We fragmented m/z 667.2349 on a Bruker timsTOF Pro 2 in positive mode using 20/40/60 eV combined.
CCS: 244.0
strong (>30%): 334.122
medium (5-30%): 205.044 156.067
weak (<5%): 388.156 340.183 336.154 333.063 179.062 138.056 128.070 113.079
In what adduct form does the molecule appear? [2M+H]+
Formula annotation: C16H19N3O3S
Substance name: 1-[2,5-dimethyl-1-(1,3-thiazol-2-yl)-1H-pyrrole-3-carbonyl]piperidine-4-carboxylic acid
2D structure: Cc1cc(C(=O)N2CCC(C(=O)O)CC2)c(C)n1-c1nccs1
